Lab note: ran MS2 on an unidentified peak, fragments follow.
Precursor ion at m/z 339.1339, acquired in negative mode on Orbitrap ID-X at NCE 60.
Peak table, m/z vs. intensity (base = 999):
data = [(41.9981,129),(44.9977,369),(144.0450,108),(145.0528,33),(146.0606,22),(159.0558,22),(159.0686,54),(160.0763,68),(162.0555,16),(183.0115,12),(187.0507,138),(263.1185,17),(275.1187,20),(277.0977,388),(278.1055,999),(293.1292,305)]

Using [M+HCOO]-, the arithmetic 339.1339 - 44.9982 gives 294.1357 Da for M.
Filtering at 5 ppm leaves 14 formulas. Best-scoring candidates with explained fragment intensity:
C13H19ClN6 -0.9 ppm, 88%
C11H15FN8O +1.4 ppm, 88%
C18H18N2O2 -3.8 ppm, 100%
C9H20FN6O2P -4.2 ppm, 86%
Only C18H18N2O2 explains m/z 275.1187, assigning it to C18H15N2O-; C13H19ClN6 does not.
Of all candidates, C18H18N2O2 explains the product ions best (-3.8 ppm, RDBE 11).
What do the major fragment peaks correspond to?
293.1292 C18H17N2O2-, loss of formic acid from the adduct (CH2O2)
278.1055 C17H14N2O2-, loss of C2H5O2
277.0977 C17H13N2O2-, loss of C2H6O2
187.0507 C10H7N2O2-, loss of C9H12O2
160.0763 C10H10NO-, loss of C9H9NO3
159.0686 C10H9NO-, loss of C9H10NO3
145.0528 C9H7NO-, loss of C10H12NO3
144.0450 C9H6NO-, loss of C10H13NO3
41.9981 CNO-, loss of C18H19NO3; cyanate
Assign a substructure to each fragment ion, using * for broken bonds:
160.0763 *c1ccc2c(c1)NC(=O)C2(C)C
159.0686 *c1ccc2c(c1)NC(=O)C2(C)C
We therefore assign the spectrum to CC1(C)C(=O)Nc2cc(C(=O)NCc3ccccc3)ccc21, a compound of formula C18H18N2O2.
